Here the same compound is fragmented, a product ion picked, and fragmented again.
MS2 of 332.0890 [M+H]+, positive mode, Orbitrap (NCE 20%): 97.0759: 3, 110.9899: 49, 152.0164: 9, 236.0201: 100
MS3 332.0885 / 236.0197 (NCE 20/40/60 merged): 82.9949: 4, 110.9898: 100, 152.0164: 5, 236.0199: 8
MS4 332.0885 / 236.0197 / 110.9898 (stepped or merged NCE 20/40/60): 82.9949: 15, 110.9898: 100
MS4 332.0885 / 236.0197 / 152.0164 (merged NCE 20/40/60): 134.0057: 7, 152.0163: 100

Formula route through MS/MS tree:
C16H18N3OS2+, minus C5H8N2 gives C11H10NOS2+, minus C6H7NS gives C5H3OS+
C16H18N3OS2+, minus C5H8N2 gives C11H10NOS2+, minus C4H4S gives C7H6NOS+
Question: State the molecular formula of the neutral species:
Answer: C16H17N3OS2
Question: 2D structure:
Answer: Cc1cc(C)n(C(CNC(=O)c2cccs2)c2cccs2)n1
